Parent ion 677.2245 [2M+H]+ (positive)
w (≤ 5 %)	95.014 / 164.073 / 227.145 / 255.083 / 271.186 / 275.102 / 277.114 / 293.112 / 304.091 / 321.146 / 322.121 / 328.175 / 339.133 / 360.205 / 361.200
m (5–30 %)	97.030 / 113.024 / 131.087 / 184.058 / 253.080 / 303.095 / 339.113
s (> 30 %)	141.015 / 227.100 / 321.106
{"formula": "C16H16F2N2O4", "precursor_ion": "C32H33F4N4O8+", "smiles": "O=C(c1c(F)cccc1F)N1CCN(C(=O)C2(C(=O)O)CC2)CC1", "instrument": "Bruker timsTOF Pro 2", "collision_energy": "60 eV", "ccs": "246.4"}
